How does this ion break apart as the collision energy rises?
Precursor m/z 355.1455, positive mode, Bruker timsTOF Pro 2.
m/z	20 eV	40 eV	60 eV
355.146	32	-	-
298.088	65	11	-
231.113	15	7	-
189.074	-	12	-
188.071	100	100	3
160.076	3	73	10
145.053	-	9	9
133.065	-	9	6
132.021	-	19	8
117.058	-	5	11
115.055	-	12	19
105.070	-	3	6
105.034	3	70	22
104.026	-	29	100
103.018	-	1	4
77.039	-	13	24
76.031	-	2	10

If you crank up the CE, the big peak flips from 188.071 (C11H10NO2+) to 104.026 (C7H4O+).
Adduct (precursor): [M+H]+. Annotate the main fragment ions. 298.088 C17H13FNO3+; 231.113 C13H15N2O2+; 188.071 C11H10NO2+; 160.076 C10H10NO+; 132.021 C8H4O2+; 117.058 C8H7N+; 115.055 C9H7+; 105.034 C7H5O+. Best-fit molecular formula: C20H19FN2O3. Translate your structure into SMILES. O=C(NC1CC1)c1ccc(C(=O)N2CCOc3ccc(F)cc3C2)cc1.
